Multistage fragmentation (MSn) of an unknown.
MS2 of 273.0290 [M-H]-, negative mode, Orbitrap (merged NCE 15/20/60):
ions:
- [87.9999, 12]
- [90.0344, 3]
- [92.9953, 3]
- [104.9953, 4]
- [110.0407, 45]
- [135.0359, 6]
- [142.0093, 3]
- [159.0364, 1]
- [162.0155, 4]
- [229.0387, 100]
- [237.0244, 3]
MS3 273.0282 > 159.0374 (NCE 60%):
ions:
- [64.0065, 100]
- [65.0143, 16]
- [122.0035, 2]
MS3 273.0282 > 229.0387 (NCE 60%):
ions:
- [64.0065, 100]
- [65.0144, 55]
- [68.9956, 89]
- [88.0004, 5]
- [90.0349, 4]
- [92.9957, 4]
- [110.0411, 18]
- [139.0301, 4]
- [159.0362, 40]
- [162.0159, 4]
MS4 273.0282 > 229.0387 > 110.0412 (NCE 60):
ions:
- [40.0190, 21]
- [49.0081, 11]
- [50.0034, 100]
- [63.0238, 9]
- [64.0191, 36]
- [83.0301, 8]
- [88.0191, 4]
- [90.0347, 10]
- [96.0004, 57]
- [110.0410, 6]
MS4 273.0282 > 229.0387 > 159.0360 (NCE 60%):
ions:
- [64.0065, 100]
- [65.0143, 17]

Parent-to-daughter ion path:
C11H5F4N2O2- -(CO2)-> C10H5F4N2- -(CHF3)-> C9H4FN2-
FORMULA: C11H6F4N2O2
SMILES: c1(-n2ncc(C(=O)O)c2C(F)(F)F)ccc(F)cc1
